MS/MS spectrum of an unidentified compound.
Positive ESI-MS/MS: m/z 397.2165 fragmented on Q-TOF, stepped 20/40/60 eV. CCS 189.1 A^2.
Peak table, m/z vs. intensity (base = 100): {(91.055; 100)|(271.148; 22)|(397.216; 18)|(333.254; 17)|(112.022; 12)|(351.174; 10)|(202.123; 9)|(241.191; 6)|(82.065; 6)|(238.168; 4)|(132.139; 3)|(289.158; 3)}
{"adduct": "[M+H]+", "neutral_mass": "396.2083", "precursor_ion": "C20H33N2O4S+", "fragments": "351.174 C18H27N2O3S+, 271.148 C13H23N2O2S+, 241.191 C13H25N2O2+, 132.139 C7H18NO+, 112.022 C5H6NS+, 91.055 C7H7+, 82.065 C5H8N+", "neutral_losses": "C2H6O (ethanol) to 351.174", "diagnostic_ions": "91.055 = benzyl/tropylium", "formula": "C20H32N2O4S", "rdbe": "6", "groups": "amide; sulfonamide; benzene ring; piperidine", "smiles": "CCOCC(NC(=O)C1CCN(S(=O)(=O)Cc2ccccc2)CC1)C(C)C"}
